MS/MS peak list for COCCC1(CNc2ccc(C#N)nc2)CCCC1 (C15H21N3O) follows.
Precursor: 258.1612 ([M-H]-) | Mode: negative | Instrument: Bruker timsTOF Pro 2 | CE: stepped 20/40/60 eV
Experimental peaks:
m/z 103.0310 intensité 16.1 <C6H3N2->
m/z 118.0399 intensité 4.6 <C6H4N3->
m/z 131.0491 intensité 21.3
m/z 144.0562 intensité 11.9 <C8H6N3->
m/z 198.1041 intensité 27.1 <C12H12N3->
m/z 226.1355 intensité 100.0 <C14H16N3->
m/z 258.1611 intensité 79.1 <C15H20N3O->
